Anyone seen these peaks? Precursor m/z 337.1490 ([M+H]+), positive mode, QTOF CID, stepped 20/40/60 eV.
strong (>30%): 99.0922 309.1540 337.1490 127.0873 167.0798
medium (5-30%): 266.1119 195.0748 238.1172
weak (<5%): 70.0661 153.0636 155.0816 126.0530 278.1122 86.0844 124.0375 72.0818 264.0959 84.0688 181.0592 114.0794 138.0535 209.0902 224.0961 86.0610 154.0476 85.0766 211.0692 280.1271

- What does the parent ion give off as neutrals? CO (carbon monoxide) to 309.1540
- Anyone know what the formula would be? C13H19F3N4O3
- Give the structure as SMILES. CN1CCN(CC(=O)N2CCN(CC(F)(F)F)C(=O)C2)CC1=O
